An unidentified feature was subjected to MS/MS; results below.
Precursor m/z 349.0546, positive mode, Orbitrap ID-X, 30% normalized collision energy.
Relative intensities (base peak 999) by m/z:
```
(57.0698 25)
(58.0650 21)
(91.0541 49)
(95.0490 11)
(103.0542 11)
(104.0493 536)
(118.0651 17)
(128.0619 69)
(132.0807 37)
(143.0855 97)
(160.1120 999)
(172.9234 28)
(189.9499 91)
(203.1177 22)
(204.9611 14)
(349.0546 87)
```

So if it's [M+H]+, the molecule itself is 349.0546 - 1.0073 = 348.0473 Da.
Allowing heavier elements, C16H17BrN2O2 fits at 0.0 ppm (RDBE 9).
Fragments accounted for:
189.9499 C5H5BrNO2+, loss of C11H13N
160.1120 C11H14N+, loss of C5H4BrNO2
143.0855 C11H11+, loss of C5H7BrN2O2
132.0807 C9H10N+, loss of C7H8BrNO2
128.0619 C10H8+, loss of C6H10BrN2O2
104.0493 C7H6N+, loss of C9H12BrNO2
The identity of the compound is CCCCC(=NNC(=O)c1ccc(Br)o1)c1ccccc1, formula C16H17BrN2O2.
Record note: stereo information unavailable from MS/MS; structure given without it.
